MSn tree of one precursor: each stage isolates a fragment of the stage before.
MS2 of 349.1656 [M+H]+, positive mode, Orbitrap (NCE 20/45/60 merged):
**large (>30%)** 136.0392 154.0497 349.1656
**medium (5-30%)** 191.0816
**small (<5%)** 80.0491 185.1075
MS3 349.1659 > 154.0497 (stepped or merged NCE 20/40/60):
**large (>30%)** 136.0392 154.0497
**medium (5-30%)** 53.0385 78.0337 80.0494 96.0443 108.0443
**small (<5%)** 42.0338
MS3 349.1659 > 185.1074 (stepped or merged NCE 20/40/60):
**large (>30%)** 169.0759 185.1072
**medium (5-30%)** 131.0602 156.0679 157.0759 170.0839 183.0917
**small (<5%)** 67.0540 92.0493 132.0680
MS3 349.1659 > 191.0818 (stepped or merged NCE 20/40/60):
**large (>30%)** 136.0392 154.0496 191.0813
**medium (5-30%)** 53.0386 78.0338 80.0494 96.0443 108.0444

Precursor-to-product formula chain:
C20H21N4O2+ -(C8H8N2O2)-> C12H13N2+
C20H21N4O2+ -(C10H10N2)-> C10H11N2O2+
{"formula": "C20H20N4O2", "smiles": "Cn1cccc(C(=O)N2CC(n3c(C4CC4)nc4ccccc43)C2)c1=O"}
